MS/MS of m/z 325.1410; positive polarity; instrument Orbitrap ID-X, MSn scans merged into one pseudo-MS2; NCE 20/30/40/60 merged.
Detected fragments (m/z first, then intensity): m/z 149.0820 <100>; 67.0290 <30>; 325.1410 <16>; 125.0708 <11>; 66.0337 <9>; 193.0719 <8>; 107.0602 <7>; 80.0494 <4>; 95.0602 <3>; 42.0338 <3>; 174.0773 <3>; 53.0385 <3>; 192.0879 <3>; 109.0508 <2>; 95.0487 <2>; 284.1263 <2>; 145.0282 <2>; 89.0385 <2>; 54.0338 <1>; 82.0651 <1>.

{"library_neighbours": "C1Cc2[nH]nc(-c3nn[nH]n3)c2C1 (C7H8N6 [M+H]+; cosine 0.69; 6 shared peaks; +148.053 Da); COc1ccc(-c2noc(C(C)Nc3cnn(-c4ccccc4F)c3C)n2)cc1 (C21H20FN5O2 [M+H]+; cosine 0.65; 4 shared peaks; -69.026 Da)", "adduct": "[M+H]+", "formula": "C16H16N6O2", "fragments": "149.0820 C7H9N4+, 107.0602 C6H7N2+", "smiles": "COc1cccc(C=NNC(=O)c2nc3nc(C)cc(C)n3n2)c1"}
